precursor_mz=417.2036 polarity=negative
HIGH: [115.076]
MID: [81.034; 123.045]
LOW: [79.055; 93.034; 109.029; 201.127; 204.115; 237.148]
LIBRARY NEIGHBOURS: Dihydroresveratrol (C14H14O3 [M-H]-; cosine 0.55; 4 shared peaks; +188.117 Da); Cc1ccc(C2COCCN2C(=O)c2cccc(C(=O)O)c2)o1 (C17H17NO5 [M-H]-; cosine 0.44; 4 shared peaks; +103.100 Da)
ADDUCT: [M+Cl]-
FORMULA: C21H34O6
FRAGMENTS: 237.148 C14H21O3-, 123.045 C7H7O2-, 115.076 C6H11O2-, 81.034 C5H5O-
SMILES: CCCCCC(=O)OC1C=C2COC(O)C2(O)C2(C)C(O)CCC(C)(C)C12
NAME: (1,9,9b-trihydroxy-6,6,9a-trimethyl-3,5,5a,7,8,9-hexahydro-1H-benzo[e][2]benzofuran-5-yl) hexanoate
INSTRUMENT: Orbitrap ID-X
COLLISION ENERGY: 60% (normalized)
